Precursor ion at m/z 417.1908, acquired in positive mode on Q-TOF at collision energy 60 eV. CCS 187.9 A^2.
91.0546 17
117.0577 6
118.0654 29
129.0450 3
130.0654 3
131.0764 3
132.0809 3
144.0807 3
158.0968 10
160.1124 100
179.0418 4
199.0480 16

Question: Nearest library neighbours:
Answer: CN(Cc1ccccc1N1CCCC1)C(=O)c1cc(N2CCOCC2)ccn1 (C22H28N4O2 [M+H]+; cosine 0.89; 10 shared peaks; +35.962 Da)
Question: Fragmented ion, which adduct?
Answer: [M+H]+
Question: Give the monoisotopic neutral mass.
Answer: 416.1824
Question: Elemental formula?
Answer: C22H23F3N4O
Question: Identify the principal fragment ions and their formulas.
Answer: 160.1124 C11H14N+; 118.0654 C8H8N+; 91.0546 C7H7+
Question: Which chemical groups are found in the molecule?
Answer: amide; aniline nitrogen; benzene ring; pyrrolidine; imidazole; trifluoromethyl
Question: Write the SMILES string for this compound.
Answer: CN(Cc1ccccc1N1CCCC1)C(=O)Cn1c(C(F)(F)F)nc2ccccc21
